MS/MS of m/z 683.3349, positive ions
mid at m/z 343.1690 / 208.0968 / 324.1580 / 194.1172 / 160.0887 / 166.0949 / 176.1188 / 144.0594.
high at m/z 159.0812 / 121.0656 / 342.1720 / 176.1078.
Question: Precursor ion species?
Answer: [2M+H]+
Question: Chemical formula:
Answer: C20H23NO4
Question: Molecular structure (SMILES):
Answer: COc1ccc(CC(=O)N2CC(O)CC2c2cccc(OC)c2)cc1
Question: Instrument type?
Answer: Bruker timsTOF Pro 2
Question: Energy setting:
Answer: 60 eV
Question: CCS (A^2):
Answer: 264.4
